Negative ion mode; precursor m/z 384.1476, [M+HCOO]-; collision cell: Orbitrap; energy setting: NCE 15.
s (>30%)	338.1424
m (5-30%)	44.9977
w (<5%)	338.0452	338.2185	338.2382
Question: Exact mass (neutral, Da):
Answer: 339.1495
Question: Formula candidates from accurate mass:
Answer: C18H18FN5O (-0.4 ppm), C15H27F2NOS2 (-2.4 ppm), C13H18F5N5 (+3.4 ppm); 21 CHNOPSFCl formulas within 5 ppm
Question: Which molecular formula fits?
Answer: C18H18FN5O
Question: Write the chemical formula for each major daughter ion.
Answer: 338.1424 C18H17FN5O-
Question: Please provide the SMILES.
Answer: Cn1cc(-c2nn(C)cc2C(=O)Nc2ccc(F)c(C3CC3)c2)cn1
